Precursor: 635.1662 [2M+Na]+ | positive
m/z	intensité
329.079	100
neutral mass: 306.0884
formula: C14H15ClN4O2
instrument: Bruker timsTOF Pro 2
collision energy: 20/40/60 eV combined
ccs: 237.5
